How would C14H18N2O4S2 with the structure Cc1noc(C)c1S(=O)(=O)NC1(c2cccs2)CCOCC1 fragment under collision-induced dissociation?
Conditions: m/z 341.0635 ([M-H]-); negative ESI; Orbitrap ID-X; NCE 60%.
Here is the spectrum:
high, over 30%: 82.9955 [C4H3S-], 227.0486 [C9H11N2O3S-]
mid, 5 to 30%: 63.9619 [O2S-], 68.0500 [C4H6N-], 122.0605, 132.0117 [C4H6NO2S-]
low, up to 5%: 56.9799, 69.0340 [C4H5O-], 80.0499 [C5H6N-], 96.0449 [C5H6NO-], 119.0608, 121.0764
